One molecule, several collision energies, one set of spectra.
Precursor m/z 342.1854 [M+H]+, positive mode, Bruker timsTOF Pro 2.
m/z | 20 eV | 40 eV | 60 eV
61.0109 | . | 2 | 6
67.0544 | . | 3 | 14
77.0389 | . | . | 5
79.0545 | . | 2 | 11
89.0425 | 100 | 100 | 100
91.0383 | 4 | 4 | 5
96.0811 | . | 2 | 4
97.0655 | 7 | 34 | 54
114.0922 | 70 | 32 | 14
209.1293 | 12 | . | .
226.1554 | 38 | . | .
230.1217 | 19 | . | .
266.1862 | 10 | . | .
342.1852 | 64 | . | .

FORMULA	C16H27N3O3S
SMILES	CCC(SC)C(=O)NC(c1nc(C(C)C)no1)C1CCOCC1
